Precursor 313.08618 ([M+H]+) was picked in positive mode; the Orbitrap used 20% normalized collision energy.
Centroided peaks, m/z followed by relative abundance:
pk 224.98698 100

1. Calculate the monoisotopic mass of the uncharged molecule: 312.0796
2. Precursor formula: C15H19Cl2N2O+
3. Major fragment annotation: 224.98698 C11H7Cl2O+
4. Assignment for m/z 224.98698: C11H7Cl2O+
5. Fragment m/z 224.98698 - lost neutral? C4H12N2
6. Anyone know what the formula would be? C15H18Cl2N2O
7. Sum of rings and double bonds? 7
8. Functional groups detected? secondary amine, tertiary amine, benzene ring, furan, aryl chloride
9. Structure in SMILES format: N(CCN(C)C)Cc1ccc(-c2cc(Cl)cc(Cl)c2)o1
